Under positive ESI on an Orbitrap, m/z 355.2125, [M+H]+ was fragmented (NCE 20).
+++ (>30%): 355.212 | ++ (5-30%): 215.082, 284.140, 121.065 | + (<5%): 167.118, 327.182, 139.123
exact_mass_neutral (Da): 354.2056
Identify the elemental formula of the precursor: C20H27N4O2+
Peak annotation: 284.140 C16H18N3O2+, 215.082 C12H11N2O2+, 121.065 C8H9O+
Interpret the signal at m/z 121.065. C8H9O+
What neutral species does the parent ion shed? C4H9N (pyrrolidine) to 284.140
Characteristic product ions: 121.065 = methoxybenzyl
Neutral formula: C20H26N4O2
Sum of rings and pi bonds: 10
What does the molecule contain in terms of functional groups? amide; methoxy; tertiary amine; benzene ring; pyrrolidine; pyrazole
Enter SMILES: COc1ccc(Cn2cc(C(=O)N3CCC(N4CCCC4)C3)cn2)cc1
